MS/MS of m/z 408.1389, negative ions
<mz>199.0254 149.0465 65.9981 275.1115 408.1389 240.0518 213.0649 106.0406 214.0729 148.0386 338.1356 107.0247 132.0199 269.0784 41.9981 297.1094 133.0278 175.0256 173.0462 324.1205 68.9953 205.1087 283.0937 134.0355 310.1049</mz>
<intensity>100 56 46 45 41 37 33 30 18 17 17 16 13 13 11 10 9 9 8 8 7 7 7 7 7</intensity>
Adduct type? [M-H]-
Chemical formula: C17H18F3N7O2
Fragment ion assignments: 338.1356 C14H15F3N7-, 240.0518 C11H6N5O2-, 214.0729 C10H8N5O-, 107.0247 C5H3N2O-, 106.0406 C5H4N3-
Give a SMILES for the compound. Cc1c(C(=O)N2CCN(CC(F)(F)F)CC2)cnn1-c1nn2cccc2c(=O)[nH]1
Instrument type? Orbitrap ID-X
Which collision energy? NCE 60
